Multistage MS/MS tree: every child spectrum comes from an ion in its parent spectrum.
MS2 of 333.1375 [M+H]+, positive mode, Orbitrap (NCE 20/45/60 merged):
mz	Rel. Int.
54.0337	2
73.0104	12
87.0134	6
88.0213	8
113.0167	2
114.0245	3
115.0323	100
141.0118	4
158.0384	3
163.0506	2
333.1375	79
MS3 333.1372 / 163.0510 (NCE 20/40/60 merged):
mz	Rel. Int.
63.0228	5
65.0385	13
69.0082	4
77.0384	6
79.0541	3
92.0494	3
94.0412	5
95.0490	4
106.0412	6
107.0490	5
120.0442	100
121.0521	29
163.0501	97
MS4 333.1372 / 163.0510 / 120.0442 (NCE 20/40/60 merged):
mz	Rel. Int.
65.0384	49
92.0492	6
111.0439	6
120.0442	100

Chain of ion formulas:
C16H21N4O2S+, minus C8H14N2S gives C8H7N2O2+, minus CHNO gives C7H6NO+
{"formula": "C16H20N4O2S", "smiles": "Nc1nc(C)c(C(=O)NN=Cc2ccc(OCCCC)cc2)s1"}
